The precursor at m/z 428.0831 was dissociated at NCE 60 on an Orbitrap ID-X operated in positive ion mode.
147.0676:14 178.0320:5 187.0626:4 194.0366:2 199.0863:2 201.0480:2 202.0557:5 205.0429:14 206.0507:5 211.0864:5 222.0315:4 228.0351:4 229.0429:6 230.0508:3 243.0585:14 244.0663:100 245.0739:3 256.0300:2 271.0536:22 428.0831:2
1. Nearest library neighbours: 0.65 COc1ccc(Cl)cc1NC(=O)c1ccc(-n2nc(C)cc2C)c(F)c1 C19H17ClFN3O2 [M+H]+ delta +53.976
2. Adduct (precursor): [M+H]+
3. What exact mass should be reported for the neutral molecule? 427.0757
4. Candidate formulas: C21H18ClN3O3S (+0.2 ppm), C12H22N5O6PS2 (+2.1 ppm), C12H24Cl2FN3O6S (+2.7 ppm), C15H14FN5O9 (-4.1 ppm); 134 CHNOPSFCl formulas within 5 ppm
5. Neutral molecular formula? C21H18ClN3O3S
6. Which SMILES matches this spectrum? COc1ccc(-c2cn3c(CC(=O)Nc4ccc(OC)c(Cl)c4)csc3n2)cc1
